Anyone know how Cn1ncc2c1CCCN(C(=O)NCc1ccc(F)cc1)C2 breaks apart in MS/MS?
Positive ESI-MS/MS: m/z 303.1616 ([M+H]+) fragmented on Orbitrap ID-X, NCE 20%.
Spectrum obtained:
-----
109.0760;0.14 C6H9N2+
152.1182;0.30 C8H14N3+
178.0976;0.07 C9H12N3O+
303.1617;1.00 C16H20FN4O+
-----
